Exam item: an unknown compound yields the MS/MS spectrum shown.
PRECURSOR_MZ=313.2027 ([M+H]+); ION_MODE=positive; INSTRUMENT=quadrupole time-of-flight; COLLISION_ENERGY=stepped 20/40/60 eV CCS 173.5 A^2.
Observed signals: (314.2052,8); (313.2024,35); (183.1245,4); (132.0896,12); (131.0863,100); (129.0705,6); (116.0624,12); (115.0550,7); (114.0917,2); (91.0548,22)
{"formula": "C18H24N4O", "smiles": "OC1(Cn2ccnn2)CCCN(Cc2ccc3c(c2)CCC3)C1"}
